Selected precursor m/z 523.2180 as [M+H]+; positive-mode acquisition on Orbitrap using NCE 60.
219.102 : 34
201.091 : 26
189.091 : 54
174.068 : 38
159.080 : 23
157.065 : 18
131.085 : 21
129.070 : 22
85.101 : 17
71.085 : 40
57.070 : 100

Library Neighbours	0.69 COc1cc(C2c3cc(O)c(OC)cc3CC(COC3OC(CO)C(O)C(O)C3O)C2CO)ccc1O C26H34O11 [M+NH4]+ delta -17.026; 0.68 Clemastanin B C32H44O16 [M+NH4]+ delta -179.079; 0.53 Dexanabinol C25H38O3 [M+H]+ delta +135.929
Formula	C26H34O11
Diagnostic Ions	57.070 = butyl cation
Class	Lignan glycosides
Np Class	Shikimates and Phenylpropanoids / Lignans / Arylnaphthalene and aryltetralin lignans
Groups	phenol; alcohol; methoxy; glycoside; benzene ring
Smiles	COc1cc(C2c3cc(O)c(OC)cc3CC(CO)C2COC2OC(CO)C(O)C(O)C2O)ccc1O
Name	Isolariciresinol 9'-O-glucoside
Reported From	Sedum sarmentosum, Eucalyptus globulus and 2 more
